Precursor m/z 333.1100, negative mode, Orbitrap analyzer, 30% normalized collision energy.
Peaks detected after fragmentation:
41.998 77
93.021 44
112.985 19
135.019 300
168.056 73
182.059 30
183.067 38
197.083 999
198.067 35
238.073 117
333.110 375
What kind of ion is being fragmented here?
[M-H]-
Give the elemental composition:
C17H14N6O2
What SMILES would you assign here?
Cn1nc(-c2ccccc2)c2c(NC(=O)c3cncc(O)c3)[nH]nc21
